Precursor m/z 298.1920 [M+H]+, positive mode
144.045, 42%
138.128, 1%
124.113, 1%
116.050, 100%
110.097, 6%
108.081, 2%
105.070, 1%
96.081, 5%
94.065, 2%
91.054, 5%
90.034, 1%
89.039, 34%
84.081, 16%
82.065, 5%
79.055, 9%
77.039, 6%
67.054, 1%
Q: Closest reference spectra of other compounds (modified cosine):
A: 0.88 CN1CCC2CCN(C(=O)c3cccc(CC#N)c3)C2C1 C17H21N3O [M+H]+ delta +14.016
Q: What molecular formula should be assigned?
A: C18H23N3O
Q: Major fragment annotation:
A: 144.045 C9H6NO+; 116.050 C8H6N+; 110.097 C7H12N+; 89.039 C7H5+; 84.081 C5H10N+; 82.065 C5H8N+; 79.055 C6H7+; 77.039 C6H5+
Q: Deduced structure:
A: CN1CCCC1C1CCCN1C(=O)c1cccc(CC#N)c1
Q: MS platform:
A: Bruker timsTOF Pro 2
Q: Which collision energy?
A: 60 eV
Q: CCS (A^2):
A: 173.9
